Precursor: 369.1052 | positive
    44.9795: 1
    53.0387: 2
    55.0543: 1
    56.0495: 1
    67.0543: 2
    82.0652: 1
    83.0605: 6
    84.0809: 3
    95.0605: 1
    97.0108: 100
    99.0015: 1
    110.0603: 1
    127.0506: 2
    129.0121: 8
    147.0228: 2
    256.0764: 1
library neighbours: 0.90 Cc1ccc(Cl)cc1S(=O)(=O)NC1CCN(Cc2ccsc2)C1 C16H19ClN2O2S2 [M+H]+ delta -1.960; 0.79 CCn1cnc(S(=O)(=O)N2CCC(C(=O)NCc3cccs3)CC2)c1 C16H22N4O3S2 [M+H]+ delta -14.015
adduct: [M+H]+
neutral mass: 368.0977
formula: C15H20N4O3S2
fragments: 129.0121 C4H5N2OS+; 97.0108 C5H5S+; 84.0809 C5H10N+; 83.0605 C4H7N2+
diagnostic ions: 84.0809 = tetrahydropyridinium (piperidine type)
smiles: Cn1ccnc1S(=O)(=O)C1CCN(C(=O)NCc2cccs2)CC1
instrument: Orbitrap ID-X
collision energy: 60% (normalized)
